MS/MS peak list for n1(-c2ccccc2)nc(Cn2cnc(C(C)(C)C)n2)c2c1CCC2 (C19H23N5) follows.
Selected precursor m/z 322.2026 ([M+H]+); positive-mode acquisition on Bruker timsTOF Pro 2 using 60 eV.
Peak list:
77.0393:62[C6H5+] 104.0505:25[C7H6N+] 115.0551:18 117.0586:71 129.0675:22 130.0666:43 142.0668:26 154.0667:21[C11H8N+] 156.0820:100 167.0738:19[C12H9N+] 168.0786:34 170.0962:31 181.0780:27[C12H9N2+] 182.0843:23[C12H10N2+] 195.0926:25[C13H11N2+] 196.0991:15[C13H12N2+] 197.1084:66[C13H13N2+]
CCS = 189.7
